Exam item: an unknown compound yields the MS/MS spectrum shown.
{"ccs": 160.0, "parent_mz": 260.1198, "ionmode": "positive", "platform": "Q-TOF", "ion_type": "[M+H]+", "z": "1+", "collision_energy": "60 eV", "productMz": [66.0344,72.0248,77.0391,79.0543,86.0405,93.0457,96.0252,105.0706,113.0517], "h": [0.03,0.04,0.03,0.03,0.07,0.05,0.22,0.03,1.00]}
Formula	C14H14FN3O
Rdbe	9
Smiles	CC(NC(=O)Nc1ccncc1F)c1ccccc1
